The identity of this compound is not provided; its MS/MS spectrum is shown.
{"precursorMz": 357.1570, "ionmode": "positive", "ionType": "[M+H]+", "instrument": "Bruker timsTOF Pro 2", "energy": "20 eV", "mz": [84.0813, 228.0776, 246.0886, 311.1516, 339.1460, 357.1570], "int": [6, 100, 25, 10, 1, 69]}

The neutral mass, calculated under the [M+H]+ assumption, is 357.1570 - 1.0073 = 356.1497 Da.
The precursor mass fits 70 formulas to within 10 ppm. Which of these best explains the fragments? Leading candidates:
C15H21FN4O5 +0.4 ppm, 100%
C12H26Cl2N6O2 +0.8 ppm, 100%
C18H20N4O4 +3.6 ppm, 100%
Fragment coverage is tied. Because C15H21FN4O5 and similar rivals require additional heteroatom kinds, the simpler C18H20N4O4 is chosen (+3.6 ppm; RDBE 11).
Key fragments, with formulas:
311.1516 C17H19N4O2+, loss of formic acid (or H2O + CO) (CH2O2)
228.0776 C12H10N3O2+, loss of C6H11NO2
84.0813 C5H10N+, loss of C13H11N3O4; tetrahydropyridinium (piperidine type)
Pieces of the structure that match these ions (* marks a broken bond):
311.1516 *C1CCCCN1C(=O)c1cccc(NC(=O)c2cncn2C)c1
228.0776 *C(=O)c1cccc(NC(=O)c2cncn2C)c1
84.0813 *C1CCCCN1*
ID: Cn1cncc1C(=O)Nc1cccc(C(=O)N2CCCCC2C(=O)O)c1  FORMULA: C18H20N4O4
